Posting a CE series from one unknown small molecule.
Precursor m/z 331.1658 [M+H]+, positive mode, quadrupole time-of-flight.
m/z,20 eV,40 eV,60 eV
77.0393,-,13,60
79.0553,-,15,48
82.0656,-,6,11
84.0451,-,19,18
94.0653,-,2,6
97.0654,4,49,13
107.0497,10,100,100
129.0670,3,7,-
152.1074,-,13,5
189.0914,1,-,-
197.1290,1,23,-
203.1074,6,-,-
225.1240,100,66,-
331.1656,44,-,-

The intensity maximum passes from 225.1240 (C11H17N2O3+) at low energy to 107.0497 (C7H7O+) at high energy.
- Fragment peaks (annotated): 225.1240 C11H17N2O3+; 197.1290 C10H17N2O2+; 152.1074 C9H14NO+; 107.0497 C7H7O+; 97.0654 C6H9O+; 84.0451 C4H6NO+; 82.0656 C5H8N+; 79.0553 C6H7+
- What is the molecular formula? C18H22N2O4
- Which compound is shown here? 3-{4,5-dihydro-3H-spiro[1,4-benzoxazepine-2,4'-oxan]-4-yl}piperidine-2,6-dione
- Resolved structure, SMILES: O=C1CCC(N2Cc3ccccc3OC3(CCOCC3)C2)C(=O)N1
